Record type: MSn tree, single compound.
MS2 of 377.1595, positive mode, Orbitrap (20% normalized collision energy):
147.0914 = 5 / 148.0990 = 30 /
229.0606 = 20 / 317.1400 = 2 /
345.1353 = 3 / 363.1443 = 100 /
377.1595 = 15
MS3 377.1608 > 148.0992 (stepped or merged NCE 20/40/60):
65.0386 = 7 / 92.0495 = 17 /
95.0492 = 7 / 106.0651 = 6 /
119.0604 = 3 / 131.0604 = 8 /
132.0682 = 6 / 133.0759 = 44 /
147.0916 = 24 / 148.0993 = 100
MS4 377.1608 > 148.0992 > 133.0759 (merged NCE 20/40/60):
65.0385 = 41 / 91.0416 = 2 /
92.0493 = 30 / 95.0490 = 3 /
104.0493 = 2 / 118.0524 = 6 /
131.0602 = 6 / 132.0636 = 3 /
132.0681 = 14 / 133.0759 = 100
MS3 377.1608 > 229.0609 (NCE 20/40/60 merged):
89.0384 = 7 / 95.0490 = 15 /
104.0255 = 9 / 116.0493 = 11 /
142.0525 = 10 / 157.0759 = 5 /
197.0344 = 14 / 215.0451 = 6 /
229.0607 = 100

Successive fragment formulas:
C21H21N4O3+ -(C12H9N2O3)-> C9H12N2+ -(CH3)-> C8H9N2+
C21H21N4O3+ -(C9H12N2)-> C12H9N2O3+
Anyone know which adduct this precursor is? [M+H]+
Formula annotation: C21H20N4O3
What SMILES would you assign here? COC(=O)c1cc(C(=O)N2CCN(C)c3ccccc32)n(-c2ccccc2)n1
